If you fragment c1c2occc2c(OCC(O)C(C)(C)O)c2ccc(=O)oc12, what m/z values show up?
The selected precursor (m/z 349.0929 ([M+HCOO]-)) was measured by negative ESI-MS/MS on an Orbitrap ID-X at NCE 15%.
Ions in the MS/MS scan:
strong (>30%): 44.9977
medium (5-30%): 201.0183 [C11H5O4-]
weak (<5%): 247.0237 349.0919
